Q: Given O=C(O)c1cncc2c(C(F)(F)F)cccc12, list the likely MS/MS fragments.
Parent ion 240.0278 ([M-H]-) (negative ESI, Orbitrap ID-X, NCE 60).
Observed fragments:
MZ | 129.014 | 149.020 | 169.027 | 196.038
height | 3 | 10 | 100 | 9
